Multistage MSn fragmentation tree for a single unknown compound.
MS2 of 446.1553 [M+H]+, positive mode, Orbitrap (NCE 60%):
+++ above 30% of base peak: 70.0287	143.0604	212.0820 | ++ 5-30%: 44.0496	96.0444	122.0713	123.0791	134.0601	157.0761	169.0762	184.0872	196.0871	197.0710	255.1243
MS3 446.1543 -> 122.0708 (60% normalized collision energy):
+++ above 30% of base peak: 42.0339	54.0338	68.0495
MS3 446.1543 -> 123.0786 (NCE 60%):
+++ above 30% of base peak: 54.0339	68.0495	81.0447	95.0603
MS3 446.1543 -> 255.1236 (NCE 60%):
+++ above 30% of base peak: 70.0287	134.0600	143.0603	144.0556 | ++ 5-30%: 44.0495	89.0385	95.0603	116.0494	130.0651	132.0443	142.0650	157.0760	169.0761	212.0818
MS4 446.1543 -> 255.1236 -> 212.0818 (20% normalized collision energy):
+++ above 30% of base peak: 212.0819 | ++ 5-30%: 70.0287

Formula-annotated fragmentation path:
C20H19F3N7O2+ -(C14H11F3N4O2)-> C6H8N3+
C20H19F3N7O2+ -(C6H4F3N3O)-> C14H15N4O+ -(C2H5N)-> C12H10N3O+
FORMULA: C20H18F3N7O2
SMILES: C(NC)c1cc(Oc2ccc3c(ccn3C(=O)Nc3cc(C(F)(F)F)n(C)n3)c2)ncn1
NAME: Acrizanib
